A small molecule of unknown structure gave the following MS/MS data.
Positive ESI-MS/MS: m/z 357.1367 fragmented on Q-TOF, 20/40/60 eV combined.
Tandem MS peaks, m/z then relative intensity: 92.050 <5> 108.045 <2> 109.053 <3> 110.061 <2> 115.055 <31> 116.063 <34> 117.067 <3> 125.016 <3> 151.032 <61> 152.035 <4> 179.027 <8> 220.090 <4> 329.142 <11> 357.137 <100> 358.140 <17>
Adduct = [M+H]+
Neutral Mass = 356.1292
Fragments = 151.032 C9H8Cl+; 116.063 C9H8+; 115.055 C9H7+
Diagnostic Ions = 125.016 = chlorobenzyl
Formula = C20H21ClN2O2
Smiles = O=C(N1CCC(OCc2ccncc2)C1)C1(c2ccc(Cl)cc2)CC1
